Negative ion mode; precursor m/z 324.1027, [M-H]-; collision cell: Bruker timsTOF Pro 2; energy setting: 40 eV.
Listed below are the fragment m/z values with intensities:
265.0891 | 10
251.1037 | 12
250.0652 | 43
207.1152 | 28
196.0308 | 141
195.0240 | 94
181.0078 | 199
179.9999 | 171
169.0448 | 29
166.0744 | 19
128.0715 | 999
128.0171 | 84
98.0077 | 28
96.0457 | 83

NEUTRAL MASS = 325.1096
PRECURSOR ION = C14H18N3O4S-
FRAGMENTS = 181.0078 C7H5N2O2S-; 179.9999 C7H4N2O2S-; 128.0715 C6H10NO2-
FORMULA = C14H19N3O4S
SMILES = N(C)(CC(=O)N1CCC(C(=O)O)CC1)C(=O)c1csnc1C
